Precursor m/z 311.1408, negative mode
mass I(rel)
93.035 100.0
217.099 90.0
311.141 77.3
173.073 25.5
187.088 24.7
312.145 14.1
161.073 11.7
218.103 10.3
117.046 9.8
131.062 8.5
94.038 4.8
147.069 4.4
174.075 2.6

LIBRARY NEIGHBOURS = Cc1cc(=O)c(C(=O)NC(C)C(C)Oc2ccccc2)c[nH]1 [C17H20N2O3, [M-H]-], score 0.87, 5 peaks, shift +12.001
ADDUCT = [M-H]-
CANDIDATE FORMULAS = C13H23F3N2OS (-0.8 ppm), C18H20N2O3 (+2.2 ppm), C13H26FO5P (-6.8 ppm); 36 CHNOPSFCl formulas within 10 ppm
FORMULA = C18H20N2O3
NAME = N-(2-phenoxyethyl)-3-propanamidobenzamide
SMILES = CCC(=O)Nc1cccc(C(=O)NCCOc2ccccc2)c1
INSTRUMENT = Bruker timsTOF Pro 2
COLLISION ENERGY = 20/40/60 eV combined
CCS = 181.9
